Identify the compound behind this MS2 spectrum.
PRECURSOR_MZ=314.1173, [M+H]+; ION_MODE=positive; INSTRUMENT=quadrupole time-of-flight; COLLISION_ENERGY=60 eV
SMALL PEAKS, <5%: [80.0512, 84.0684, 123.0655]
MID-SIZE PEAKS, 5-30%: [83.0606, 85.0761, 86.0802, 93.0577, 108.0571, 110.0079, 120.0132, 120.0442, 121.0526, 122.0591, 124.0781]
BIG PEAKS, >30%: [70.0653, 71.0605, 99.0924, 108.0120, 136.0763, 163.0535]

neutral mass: 313.1096
precursor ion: C13H20N3O4S+
fragments: 136.0763 C8H10NO+; 108.0120 C2H6NO2S+; 99.0924 C5H11N2+; 71.0605 C3H7N2+; 70.0653 C4H8N+
formula: C13H19N3O4S
rdbe: 6
groups: amide, methoxy, sulfonamide, benzene ring
smiles: COc1ccc(NC(=O)CN2CCCN(C)S2(=O)=O)cc1
